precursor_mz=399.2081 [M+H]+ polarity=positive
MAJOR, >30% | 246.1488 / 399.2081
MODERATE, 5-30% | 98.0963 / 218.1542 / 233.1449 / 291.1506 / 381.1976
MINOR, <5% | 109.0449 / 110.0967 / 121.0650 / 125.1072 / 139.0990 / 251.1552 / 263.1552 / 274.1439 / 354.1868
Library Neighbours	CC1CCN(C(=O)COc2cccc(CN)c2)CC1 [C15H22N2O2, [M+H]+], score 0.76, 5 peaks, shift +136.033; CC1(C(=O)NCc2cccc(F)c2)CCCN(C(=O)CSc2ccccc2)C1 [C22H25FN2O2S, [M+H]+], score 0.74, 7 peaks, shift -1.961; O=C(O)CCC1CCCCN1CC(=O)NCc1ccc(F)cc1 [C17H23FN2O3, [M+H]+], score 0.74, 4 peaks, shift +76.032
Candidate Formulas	C23H27FN2O3 (+0.6 ppm), C20H31ClF4O (+2.2 ppm), C17H28FN6O2P (+3.2 ppm); 40 CHNOPSFCl formulas within 5 ppm
Formula	C23H27FN2O3
Fragments	381.1976 C23H26FN2O2+; 291.1506 C16H20FN2O2+; 246.1488 C15H20NO2+; 233.1449 C14H18FN2+; 98.0963 C6H12N+
Neutral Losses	H2O (water) to 381.1976
Groups	amide; benzene ring; piperidine; aryl fluoride
Name	N-[(3-FLUOROPHENYL)METHYL]-3-METHYL-1-[2-(3-METHYLPHENOXY)ACETYL]PIPERIDINE-3-CARBOXAMIDE
Smiles	Cc1cccc(OCC(=O)N2CCCC(C)(C(=O)NCc3cccc(F)c3)C2)c1
Instrument	Orbitrap ID-X
Collision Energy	NCE 20%
